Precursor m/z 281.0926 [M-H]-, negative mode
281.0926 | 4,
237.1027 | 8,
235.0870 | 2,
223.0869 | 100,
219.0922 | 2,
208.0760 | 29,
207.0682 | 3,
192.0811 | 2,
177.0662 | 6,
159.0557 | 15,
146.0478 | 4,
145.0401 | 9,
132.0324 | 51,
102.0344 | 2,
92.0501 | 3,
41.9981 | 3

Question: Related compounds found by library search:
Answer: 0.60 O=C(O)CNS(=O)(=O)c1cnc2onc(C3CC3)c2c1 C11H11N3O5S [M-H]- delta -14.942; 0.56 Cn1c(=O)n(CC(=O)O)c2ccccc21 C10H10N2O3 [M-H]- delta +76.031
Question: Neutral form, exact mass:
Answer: 282.1004
Question: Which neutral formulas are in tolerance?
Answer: C14H16F2N2S (-1.2 ppm), C16H14N2O3 (-2.0 ppm), C9H20ClN4O2P (-4.8 ppm); 16 CHNOPSFCl formulas within 5 ppm
Question: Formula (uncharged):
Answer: C16H14N2O3
Question: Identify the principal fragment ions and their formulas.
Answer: 223.0869 C14H11N2O-, 208.0760 C14H10NO-, 132.0324 C7H4N2O-
Question: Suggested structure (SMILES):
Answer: c12ccccc1n(Cc1ccccc1)nc2OCC(=O)O
Question: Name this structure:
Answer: bendazac
Question: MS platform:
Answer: Orbitrap ID-X
Question: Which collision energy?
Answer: 20% (normalized)
